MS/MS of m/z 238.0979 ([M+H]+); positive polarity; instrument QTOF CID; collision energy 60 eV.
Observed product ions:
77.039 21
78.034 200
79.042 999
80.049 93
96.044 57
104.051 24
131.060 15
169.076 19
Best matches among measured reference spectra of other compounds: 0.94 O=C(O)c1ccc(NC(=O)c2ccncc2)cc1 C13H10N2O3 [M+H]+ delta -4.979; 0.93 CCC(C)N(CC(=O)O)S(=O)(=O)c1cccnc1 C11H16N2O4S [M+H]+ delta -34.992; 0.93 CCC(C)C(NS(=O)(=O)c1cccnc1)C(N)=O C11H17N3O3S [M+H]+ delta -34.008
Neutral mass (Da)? 237.0902
Which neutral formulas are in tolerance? C14H11N3O (+1.7 ppm), C12H16NO2P (-5.2 ppm), C13H16ClNO (-6.0 ppm), C8H13F2N3O3 (-7.9 ppm); 9 CHNOPSFCl formulas within 10 ppm
Give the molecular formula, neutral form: C14H11N3O
Which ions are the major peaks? 80.049 C5H6N+; 79.042 C5H5N+; 78.034 C5H4N+
Telltale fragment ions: 77.039 = phenyl
Unsaturation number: 11
Which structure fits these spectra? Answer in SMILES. c1cc(C(=O)Nc2ccc(CC#N)cc2)ccn1
